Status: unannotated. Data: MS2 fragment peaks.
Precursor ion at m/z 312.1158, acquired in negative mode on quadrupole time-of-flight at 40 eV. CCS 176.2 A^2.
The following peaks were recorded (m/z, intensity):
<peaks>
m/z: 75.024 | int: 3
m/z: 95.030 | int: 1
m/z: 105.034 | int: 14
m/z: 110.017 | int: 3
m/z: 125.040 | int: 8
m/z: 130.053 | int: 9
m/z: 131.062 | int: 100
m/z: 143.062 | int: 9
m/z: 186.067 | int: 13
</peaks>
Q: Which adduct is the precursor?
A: [M-H]-
Q: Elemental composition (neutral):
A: C17H16FN3O2
Q: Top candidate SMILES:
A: COc1ccc(C(=O)NCCc2nc3ccccc3[nH]2)c(F)c1
